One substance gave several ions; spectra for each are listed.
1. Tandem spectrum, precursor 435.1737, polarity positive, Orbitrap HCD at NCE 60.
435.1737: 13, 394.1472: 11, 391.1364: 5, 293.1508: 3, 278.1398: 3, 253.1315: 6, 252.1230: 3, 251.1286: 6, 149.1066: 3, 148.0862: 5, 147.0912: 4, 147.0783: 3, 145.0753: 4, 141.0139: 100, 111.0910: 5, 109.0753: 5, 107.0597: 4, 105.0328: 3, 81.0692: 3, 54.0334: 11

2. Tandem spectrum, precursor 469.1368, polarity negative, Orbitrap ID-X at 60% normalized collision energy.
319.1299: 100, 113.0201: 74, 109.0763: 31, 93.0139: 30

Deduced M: 434.1664 from 435.1737 as [M+H]+; 434.1674 from 469.1368 as [M+Cl]-.
Give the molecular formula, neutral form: C23H20F2N6O
What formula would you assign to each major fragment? from the [M+H]+ precursor, 278.1398 C16H16N5+; 111.0910 C6H11N2+; 109.0753 C6H9N2+; 107.0597 C6H7N2+
In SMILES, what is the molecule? Cc1nn(-c2ccc(Nc3ccc(NC(=O)c4c(F)cccc4F)cc3)nn2)c(C)c1C
